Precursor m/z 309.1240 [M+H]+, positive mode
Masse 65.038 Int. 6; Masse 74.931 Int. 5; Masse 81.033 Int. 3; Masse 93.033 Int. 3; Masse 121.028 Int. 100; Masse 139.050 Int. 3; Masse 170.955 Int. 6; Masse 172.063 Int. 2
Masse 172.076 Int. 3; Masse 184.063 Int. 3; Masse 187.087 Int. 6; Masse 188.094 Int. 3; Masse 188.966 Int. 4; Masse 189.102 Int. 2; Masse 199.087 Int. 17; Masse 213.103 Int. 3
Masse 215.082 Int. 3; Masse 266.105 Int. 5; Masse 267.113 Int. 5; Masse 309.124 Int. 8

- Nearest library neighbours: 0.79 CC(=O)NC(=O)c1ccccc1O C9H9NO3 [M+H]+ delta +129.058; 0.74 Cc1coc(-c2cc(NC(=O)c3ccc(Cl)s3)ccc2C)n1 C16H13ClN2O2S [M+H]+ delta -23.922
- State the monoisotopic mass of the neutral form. 308.1161
- Which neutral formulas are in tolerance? C11H22ClN4O2P (-0.5 ppm), C18H16N2O3 (+2.0 ppm), C17H21ClO3 (-3.9 ppm), C6H16F4N8S (+4.0 ppm); 24 CHNOPSFCl formulas within 5 ppm
- What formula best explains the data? C18H16N2O3
- For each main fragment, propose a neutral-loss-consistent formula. 199.087 C12H11N2O+, 187.087 C11H11N2O+, 121.028 C7H5O2+
- Number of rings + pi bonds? 12
- Functional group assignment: ketone; methoxy; benzene ring; furan; pyrazole
- Structure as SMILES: COc1ccc(-n2ncc3c2CC(c2ccco2)CC3=O)cc1
- Instrument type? Orbitrap ID-X
- Which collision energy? NCE 45%
